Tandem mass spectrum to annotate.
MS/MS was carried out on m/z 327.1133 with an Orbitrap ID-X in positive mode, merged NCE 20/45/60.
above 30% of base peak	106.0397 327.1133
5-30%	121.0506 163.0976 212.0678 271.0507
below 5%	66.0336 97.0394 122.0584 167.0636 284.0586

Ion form [M+H]+; neutral M computed as 327.1133 - 1.0073 = 326.1060.
Within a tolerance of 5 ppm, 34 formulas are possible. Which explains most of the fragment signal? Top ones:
C14H14N8S -0.6 ppm, 97%
C13H16ClFN6O +0.6 ppm, 92%
C8H13F3N8O3 -0.8 ppm, 92%
C15H20Cl2N4 -1.5 ppm, 86%
C9H17F2N6O3P -2.3 ppm, 89%
Taking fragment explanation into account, C14H14N8S ranks highest (-0.6 ppm; RDBE 12).
My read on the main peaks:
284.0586 C11H8N8S+, loss of C3H7
271.0507 C10H7N8S+, loss of butene (C4H8)
Which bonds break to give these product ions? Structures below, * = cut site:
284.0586 *Cc1cc(-c2nn3c(-c4cnccn4)nnc3s2)n[nH]1
271.0507 *c1cc(-c2nn3c(-c4cnccn4)nnc3s2)n[nH]1
Correct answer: CC(C)Cc1cc(-c2nn3c(-c4cnccn4)nnc3s2)n[nH]1 with formula C14H14N8S
